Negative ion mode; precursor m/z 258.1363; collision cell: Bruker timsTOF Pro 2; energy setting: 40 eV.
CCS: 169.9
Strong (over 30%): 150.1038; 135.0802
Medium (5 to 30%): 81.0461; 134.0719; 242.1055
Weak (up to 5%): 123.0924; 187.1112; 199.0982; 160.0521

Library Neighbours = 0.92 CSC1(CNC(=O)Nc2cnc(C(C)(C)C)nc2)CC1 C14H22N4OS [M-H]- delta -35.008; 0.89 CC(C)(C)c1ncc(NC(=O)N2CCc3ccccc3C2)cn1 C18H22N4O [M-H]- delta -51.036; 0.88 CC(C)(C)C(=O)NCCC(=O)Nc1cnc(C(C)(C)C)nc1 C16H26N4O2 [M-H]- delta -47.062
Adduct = [M-H]-
Formula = C13H17N5O
Precursor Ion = C13H16N5O-
Fragments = 150.1038 C8H12N3-; 134.0719 C7H8N3-; 81.0461 C4H5N2-
Smiles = Cn1cc(C(=O)Nc2cnc(C(C)(C)C)nc2)cn1
